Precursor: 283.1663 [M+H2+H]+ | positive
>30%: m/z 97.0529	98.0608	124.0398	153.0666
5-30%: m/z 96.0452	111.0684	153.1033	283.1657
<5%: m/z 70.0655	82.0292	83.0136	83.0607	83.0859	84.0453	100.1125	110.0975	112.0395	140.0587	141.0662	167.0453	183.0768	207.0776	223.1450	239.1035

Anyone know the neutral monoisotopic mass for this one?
280.1423
Neutral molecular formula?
C14H20N2O4
Which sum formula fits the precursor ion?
C14H23N2O4+
Fragment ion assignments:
153.0666 C7H9N2O2+; 124.0398 C6H6NO2+; 98.0608 C5H8NO+; 97.0529 C5H7NO+; 96.0452 C5H6NO+
Identify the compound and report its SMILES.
COCc1cc(C2CN(C(=O)C3CCC(C)O3)C2)no1
Instrument:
Bruker timsTOF Pro 2
CE:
40 eV
